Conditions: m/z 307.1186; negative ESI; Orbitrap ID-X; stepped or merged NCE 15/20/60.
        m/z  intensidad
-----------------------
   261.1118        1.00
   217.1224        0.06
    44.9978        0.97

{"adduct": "[M+HCOO]-", "formula": "C15H18O4", "fragments": "217.1224 C14H17O2-, 44.9978 CHO2-", "class": "Prenol lipids / Terpene lactones", "name": "8-hydroxy-5,8a-dimethyl-3-methylidene-3a,4,4a,8,9,9a-hexahydrobenzo[f][1]benzofuran-2,7-dione", "smiles": "C1(C)=CC(=O)C(O)C2(C)CC3OC(=O)C(=C)C3CC12", "reported_from": "Helianthus grosseserratus"}
